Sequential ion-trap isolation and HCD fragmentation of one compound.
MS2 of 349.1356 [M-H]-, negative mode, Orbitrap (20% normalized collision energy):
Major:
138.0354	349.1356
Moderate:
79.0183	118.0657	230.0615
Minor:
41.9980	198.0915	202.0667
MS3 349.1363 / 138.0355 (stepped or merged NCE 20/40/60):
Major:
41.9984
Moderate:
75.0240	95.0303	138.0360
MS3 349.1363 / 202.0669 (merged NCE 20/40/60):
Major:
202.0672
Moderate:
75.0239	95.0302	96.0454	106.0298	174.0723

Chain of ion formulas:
C21H18FN2O2-, minus C9H9NO gives C12H9FNO-
{"formula": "C21H19FN2O2", "smiles": "O=C(NCC(c1ccco1)N1CCc2ccccc21)c1cccc(F)c1"}
